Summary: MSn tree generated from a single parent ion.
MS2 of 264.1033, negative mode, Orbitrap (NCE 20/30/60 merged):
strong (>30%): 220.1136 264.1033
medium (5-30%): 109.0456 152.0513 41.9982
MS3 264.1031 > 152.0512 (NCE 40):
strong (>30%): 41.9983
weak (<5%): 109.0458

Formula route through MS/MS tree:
C14H15FNO3- -(C6H8O2)-> C8H7FNO-
{"adduct": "[M-H]-", "formula": "C14H16FNO3", "smiles": "Cc1cc(C(=O)N2CCCC(C(=O)O)C2)ccc1F"}
